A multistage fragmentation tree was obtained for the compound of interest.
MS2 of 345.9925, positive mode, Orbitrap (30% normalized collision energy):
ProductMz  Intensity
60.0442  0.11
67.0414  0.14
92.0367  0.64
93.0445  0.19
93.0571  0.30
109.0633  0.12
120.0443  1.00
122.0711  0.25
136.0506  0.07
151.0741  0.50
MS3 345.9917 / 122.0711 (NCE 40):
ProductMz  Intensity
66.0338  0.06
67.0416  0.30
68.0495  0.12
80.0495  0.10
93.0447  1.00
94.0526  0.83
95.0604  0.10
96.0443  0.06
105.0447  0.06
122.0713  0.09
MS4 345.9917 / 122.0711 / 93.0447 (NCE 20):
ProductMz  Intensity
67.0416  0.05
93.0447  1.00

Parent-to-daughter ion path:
C13H11Cl3N3O2+, minus C7H3Cl3O2 gives C6H8N3+, minus CH3N gives C5H5N2+
Adduct: [M+H]+. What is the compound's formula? C13H10Cl3N3O2. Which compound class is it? Benzenoids > Phenol ethers. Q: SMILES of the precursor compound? O=C(COc1c(Cl)cc(Cl)cc1Cl)NN=Cc1ccc[nH]1.
